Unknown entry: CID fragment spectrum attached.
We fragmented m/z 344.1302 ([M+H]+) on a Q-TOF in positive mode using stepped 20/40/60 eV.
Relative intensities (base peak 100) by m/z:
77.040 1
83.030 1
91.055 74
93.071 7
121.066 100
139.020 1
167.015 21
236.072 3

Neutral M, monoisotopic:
343.1220
Calculated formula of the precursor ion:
C19H19FNO4+
Can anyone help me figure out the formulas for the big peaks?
167.015 C8H4FO3+
State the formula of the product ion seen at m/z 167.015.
C8H4FO3+
If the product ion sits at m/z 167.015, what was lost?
C11H15NO
Top-ranked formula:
C19H18FNO4
Unsaturation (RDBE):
11
Substructures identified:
carboxylic acid, amide, methoxy, benzene ring, aryl fluoride
Inferred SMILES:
c1(CN(C(=O)c2ccc(C(=O)O)cc2F)C2CC2)ccccc1OC
Name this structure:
4-{cyclopropyl[(2-methoxyphenyl)methyl]carbamoyl}-3-fluorobenzoic acid
